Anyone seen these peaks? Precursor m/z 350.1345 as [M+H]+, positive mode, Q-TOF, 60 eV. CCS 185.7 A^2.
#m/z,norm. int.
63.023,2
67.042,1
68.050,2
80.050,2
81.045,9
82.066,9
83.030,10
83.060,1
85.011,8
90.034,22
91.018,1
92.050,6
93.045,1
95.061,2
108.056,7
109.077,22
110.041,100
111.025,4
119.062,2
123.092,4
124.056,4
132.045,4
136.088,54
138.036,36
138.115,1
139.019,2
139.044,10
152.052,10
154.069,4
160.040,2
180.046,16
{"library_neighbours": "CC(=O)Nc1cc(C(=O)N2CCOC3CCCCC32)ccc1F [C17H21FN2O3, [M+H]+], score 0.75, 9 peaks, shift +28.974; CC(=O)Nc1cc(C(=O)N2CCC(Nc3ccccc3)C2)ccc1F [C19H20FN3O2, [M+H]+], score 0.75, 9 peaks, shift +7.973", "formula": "C17H20FN3O2S", "fragments": "180.046 C9H7FNO2+; 152.052 C8H7FNO+; 139.044 C7H6FNO+; 138.036 C7H5FNO+; 132.045 C8H6NO+; 110.041 C6H5FN+; 92.050 C6H6N+; 90.034 C6H4N+", "groups": "amide, benzene ring, thiazole, aryl fluoride", "smiles": "c1c(C(=O)NCCc2csc(C(C)C)n2)ccc(F)c1NC(C)=O"}
